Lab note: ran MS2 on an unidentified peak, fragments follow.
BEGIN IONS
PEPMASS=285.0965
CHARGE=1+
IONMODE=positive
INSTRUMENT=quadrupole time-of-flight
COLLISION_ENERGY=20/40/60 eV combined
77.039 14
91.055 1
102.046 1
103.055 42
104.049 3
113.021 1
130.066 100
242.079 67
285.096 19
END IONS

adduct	[M+H]+
formula	C12H11F3N4O
smiles	OC(Cn1nnnc1C=Cc1ccccc1)C(F)(F)F
